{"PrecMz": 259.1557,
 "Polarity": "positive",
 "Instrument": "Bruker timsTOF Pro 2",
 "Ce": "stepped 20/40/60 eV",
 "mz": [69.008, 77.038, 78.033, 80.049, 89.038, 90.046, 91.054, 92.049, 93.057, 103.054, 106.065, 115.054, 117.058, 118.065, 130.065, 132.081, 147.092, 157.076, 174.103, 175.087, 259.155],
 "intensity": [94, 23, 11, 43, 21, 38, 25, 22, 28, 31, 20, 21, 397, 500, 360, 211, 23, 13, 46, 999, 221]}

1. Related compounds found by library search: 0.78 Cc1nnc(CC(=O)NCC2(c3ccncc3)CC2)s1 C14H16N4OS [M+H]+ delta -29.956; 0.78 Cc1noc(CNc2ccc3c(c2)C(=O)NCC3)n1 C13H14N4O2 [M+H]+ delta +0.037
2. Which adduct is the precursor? [M+H]+
3. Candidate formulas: C14H18N4O (+1.4 ppm), C14H26S2 (+3.2 ppm), C12H23N2O2P (-5.0 ppm), C13H22O5 (+6.6 ppm), C8H20F2N4O3 (-7.5 ppm); 10 CHNOPSFCl formulas within 10 ppm
4. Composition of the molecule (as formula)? C14H18N4O
5. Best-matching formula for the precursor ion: C14H19N4O+
6. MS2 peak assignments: 132.081 C9H10N+; 130.065 C9H8N+; 118.065 C8H8N+; 117.058 C8H7N+; 103.054 C8H7+; 90.046 C7H6+; 80.049 C5H6N+; 69.008 C2HN2O+
7. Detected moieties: pyridine, pyrrolidine
8. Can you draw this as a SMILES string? CC(C)c1noc(N2CCCC2c2cccnc2)n1
